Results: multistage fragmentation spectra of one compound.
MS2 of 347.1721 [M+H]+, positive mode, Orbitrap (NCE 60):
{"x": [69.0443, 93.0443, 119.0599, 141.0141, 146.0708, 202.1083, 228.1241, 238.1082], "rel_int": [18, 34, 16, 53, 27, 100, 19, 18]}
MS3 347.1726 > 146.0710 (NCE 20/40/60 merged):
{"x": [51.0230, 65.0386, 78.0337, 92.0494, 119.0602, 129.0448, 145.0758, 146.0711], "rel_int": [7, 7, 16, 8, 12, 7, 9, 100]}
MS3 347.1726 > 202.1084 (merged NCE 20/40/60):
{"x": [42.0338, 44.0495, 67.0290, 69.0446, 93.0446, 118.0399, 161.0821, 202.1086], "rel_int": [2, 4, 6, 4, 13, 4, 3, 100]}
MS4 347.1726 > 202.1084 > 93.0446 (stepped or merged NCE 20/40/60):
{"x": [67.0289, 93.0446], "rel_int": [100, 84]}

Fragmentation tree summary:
C18H19N8+ -(C10H11N5)-> C8H8N3+
C18H19N8+ -(C8H7N3)-> C10H12N5+ -(C5H7N3)-> C5H5N2+
{"formula": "C18H18N8", "smiles": "Cc1nc(N2CCN(c3cnccc3C#N)CC2)cc(-n2cccn2)n1"}
